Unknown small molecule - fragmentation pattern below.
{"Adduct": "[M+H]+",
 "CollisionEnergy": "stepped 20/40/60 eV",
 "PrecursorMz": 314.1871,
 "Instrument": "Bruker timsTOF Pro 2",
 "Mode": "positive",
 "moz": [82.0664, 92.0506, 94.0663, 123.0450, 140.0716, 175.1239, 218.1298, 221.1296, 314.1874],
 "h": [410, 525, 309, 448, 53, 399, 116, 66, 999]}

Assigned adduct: [M+H]+. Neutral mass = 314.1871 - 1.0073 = 313.1798 Da.
Elemental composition C18H23N3O2 (+2.5 ppm, RDBE 9), picked from 25 formulas within 10 ppm.
Annotated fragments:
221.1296 C12H17N2O2+, loss of C6H7N
218.1298 C12H16N3O+, loss of C6H8O
175.1239 C11H15N2+, loss of C7H9NO2
123.0450 C7H7O2+, loss of C11H17N3
94.0663 C6H8N+, loss of C12H16N2O2
92.0506 C6H6N+, loss of C12H18N2O2
82.0664 C5H8N+, loss of C13H16N2O2
Here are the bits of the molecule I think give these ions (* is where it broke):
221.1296 *N1CCC(NC(=O)c2oc(C)cc2C)CC1
218.1298 *C(=O)NC1CCN(Cc2cccnc2)CC1
175.1239 *C1CCN(Cc2cccnc2)CC1
123.0450 *C(=O)c1oc(C)cc1C
With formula C18H23N3O2, the structure that explains the spectrum is C1CC(NC(=O)c2oc(C)cc2C)CCN1Cc1cccnc1.
